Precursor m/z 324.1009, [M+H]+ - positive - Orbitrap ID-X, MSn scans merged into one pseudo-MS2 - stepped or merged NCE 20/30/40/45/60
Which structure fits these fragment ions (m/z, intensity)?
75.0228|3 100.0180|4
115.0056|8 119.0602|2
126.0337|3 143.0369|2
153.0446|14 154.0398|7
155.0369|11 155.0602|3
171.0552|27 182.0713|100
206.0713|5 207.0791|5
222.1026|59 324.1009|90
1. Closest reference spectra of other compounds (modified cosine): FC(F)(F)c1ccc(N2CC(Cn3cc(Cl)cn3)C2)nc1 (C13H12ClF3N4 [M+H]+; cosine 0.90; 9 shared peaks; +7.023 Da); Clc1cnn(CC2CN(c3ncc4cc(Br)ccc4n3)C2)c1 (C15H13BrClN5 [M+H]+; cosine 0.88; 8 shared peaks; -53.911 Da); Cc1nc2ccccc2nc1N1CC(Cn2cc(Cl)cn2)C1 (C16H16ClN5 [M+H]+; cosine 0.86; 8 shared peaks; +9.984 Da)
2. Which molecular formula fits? C17H14ClN5
3. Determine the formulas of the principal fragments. 222.1026 C14H12N3+, 182.0713 C11H8N3+, 171.0552 C7H10ClN3+, 155.0369 C7H8ClN2+, 153.0446 C10H5N2+
4. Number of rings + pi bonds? 13
5. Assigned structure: N#Cc1cc(N2CC(Cn3cc(Cl)cn3)C2)nc2ccccc12
6. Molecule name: 2-{3-[(4-chloro-1H-pyrazol-1-yl)methyl]azetidin-1-yl}quinoline-4-carbonitrile
